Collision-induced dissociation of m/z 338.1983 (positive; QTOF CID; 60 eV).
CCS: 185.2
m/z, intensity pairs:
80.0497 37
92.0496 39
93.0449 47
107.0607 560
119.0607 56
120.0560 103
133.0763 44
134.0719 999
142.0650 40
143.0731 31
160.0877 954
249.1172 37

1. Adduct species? [M+H]+
2. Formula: C19H23N5O
3. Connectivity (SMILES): Cc1cc(C)n2cc(CNc3ccc(C(=O)N(C)C)c(C)c3)nc2n1
